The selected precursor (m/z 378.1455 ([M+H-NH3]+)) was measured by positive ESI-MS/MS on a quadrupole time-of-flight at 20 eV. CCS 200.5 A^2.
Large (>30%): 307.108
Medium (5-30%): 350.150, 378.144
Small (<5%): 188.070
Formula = C21H22N4O4
Fragments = 350.150 C20H20N3O3+; 307.108 C18H15N2O3+
Groups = amide, benzene ring
Smiles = CC(=O)N1CCc2cc(C(=O)Nc3cccc(C(=O)N(C)CC(N)=O)c3)ccc21
